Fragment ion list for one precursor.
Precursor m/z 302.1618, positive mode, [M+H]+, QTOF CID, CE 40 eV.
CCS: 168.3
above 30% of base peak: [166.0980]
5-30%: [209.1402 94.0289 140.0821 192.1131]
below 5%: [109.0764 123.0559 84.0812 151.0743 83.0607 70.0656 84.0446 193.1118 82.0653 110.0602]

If [M+H]+ is correct, the neutral compound is 302.1618 - 1.0073 = 301.1545 Da.
Taking C15H19N5O2 from the 22 candidates at 10 ppm (+2.2 ppm error, RDBE 9).
Interpreting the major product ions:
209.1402 C10H17N4O+, loss of C5H3NO
192.1131 C10H14N3O+, loss of C5H6N2O
166.0980 C8H12N3O+, loss of C7H8N2O
140.0821 C6H10N3O+, loss of C9H10N2O
123.0559 C6H7N2O+, loss of C9H13N3O
109.0764 C6H9N2+, loss of C9H11N3O2
94.0289 C5H4NO+, loss of C10H16N4O
Our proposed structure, COc1cc(C)nc(N2CCN(C(=O)c3ccc[nH]3)CC2)n1, matches the formula C15H19N5O2.
